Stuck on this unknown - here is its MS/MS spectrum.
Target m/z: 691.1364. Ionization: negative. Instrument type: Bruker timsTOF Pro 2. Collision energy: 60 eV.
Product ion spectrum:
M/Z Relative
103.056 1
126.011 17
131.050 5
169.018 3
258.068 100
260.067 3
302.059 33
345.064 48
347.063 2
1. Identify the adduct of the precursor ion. [2M-H]-
2. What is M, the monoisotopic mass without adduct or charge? 346.0720
3. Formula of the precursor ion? C34H29Cl2N4O8-
4. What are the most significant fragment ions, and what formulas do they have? 302.059 C16H13ClNO3-, 258.068 C15H13ClNO-, 131.050 C9H7O-, 126.011 C6H5ClN-
5. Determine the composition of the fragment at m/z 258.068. C15H13ClNO-
6. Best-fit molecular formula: C17H15ClN2O4
7. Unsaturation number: 11
8. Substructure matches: carboxylic acid; amide; benzene ring; aryl chloride
9. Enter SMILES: NC(=O)c1cc(NC(=O)CCc2ccc(C(=O)O)cc2)ccc1Cl
